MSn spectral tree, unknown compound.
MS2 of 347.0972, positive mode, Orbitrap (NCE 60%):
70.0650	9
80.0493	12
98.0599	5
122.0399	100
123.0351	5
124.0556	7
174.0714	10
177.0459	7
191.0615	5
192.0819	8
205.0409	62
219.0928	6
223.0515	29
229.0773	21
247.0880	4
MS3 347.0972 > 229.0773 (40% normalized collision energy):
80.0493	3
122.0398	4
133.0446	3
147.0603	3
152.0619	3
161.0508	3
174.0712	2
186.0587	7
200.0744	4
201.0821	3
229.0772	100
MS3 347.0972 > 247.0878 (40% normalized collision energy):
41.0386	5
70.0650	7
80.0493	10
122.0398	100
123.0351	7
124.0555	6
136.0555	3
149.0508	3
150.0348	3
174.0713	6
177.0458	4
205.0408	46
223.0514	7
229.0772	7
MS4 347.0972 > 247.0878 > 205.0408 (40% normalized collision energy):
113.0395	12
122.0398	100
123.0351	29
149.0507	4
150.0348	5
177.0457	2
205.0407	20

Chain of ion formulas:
C16H16FN4O2S+ -(C3H6N2OS)-> C13H10FN2O+
C16H16FN4O2S+ -(C3H4N2S)-> C13H12FN2O2+ -(C3H6)-> C10H6FN2O2+
{"adduct": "[M+H]+", "formula": "C16H15FN4O2S", "smiles": "c1csc(NC(=O)c2nn(-c3ccc(F)cc3)cc2OCCC)n1"}
